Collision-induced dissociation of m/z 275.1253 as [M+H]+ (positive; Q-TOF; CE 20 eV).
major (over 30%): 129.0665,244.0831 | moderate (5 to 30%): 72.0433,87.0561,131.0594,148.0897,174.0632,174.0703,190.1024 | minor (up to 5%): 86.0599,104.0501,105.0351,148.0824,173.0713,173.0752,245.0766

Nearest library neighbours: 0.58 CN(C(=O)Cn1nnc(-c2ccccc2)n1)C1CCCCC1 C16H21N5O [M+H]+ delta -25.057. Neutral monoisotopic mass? 274.1178. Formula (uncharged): C12H14N6O2. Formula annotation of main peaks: 244.0831 C11H10N5O2+, 129.0665 C5H9N2O2+, 87.0561 C3H7N2O+. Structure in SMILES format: CNC(=O)NC(=O)CCn1nnc(-c2ccccc2)n1.
